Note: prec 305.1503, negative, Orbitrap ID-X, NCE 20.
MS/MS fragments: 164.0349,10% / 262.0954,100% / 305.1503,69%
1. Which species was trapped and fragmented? [M-H]-
2. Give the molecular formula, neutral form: C16H22N2O4
3. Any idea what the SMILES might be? c1c(NC(=O)C2CCCC(=O)N2)ccc(OC(C)C)c1OC
